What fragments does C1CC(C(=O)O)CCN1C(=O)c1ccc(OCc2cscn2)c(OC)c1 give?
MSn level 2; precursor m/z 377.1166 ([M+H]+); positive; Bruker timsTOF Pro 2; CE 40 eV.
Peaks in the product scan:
> 70.9955 137
> 98.0068 1000 = C4H4NS+
> 100.0023 53
> 110.0606 33 = C6H8NO+
> 112.0768 28 = C6H10NO+
> 122.0370 75 = C7H6O2+
> 128.0712 32 = C6H10NO2+
> 151.0399 299 = C8H7O3+
> 205.0200 87 = C10H7NO2S+
> 220.0444 50 = C11H10NO2S+
> 233.0150 226
> 248.0380 543 = C12H10NO3S+
